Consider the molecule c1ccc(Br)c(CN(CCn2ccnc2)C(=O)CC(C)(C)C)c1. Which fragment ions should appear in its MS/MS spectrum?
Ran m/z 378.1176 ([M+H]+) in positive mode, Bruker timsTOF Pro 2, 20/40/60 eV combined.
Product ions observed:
{"mz": [168.9653, 310.0806, 90.0466, 89.0385, 378.1176, 254.0179], "rel_int": [1.00, 0.66, 0.15, 0.06, 0.03, 0.02], "assignment": ["C7H6Br+", "C15H21BrNO+", "C7H6+", "C7H5+", "C18H25BrN3O+", "C11H13BrNO+"]}
CCS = 181.0
